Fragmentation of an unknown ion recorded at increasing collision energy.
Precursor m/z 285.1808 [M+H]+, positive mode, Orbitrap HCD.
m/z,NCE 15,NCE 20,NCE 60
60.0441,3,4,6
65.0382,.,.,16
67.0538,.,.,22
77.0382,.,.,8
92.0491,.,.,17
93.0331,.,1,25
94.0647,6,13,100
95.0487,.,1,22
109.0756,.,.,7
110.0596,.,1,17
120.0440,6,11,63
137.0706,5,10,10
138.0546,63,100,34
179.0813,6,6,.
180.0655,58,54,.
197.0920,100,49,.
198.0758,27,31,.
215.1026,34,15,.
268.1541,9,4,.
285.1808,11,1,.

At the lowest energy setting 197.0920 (C9H13N2O3+) is the base peak; at the highest, 94.0647 (C6H8N+) is.
1. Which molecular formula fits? C14H24N2O4
2. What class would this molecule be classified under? Organic acids and derivatives > Carboxylic acids and derivatives > Amino acids, peptides, and analogues
3. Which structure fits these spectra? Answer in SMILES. CCC(CC)OC1C=C(C(=O)O)CC(N)C1NC(C)=O
4. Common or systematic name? Oseltamivir acid
